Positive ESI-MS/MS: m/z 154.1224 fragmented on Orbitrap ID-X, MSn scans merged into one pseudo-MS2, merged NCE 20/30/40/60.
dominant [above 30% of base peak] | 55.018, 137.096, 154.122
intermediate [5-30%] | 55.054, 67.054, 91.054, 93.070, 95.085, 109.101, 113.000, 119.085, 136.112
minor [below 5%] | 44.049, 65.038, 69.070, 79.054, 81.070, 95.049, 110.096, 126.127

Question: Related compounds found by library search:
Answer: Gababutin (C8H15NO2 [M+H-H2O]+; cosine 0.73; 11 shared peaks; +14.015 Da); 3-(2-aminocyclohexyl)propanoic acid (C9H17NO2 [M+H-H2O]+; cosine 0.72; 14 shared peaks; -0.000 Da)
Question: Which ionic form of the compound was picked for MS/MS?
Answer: [M+H-H2O]+
Question: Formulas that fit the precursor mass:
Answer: C9H17NO2 (-1.4 ppm)
Question: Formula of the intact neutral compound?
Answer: C9H17NO2
Question: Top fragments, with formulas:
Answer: 137.096 C9H13O+, 119.085 C9H11+, 95.085 C7H11+, 67.054 C5H7+, 55.018 C3H3O+
Question: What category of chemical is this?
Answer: Amino acids, peptides, and analogues
Question: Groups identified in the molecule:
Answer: carboxylic acid; primary amine
Question: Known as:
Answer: gabapentin
Question: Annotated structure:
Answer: NCC1(CC(=O)O)CCCCC1
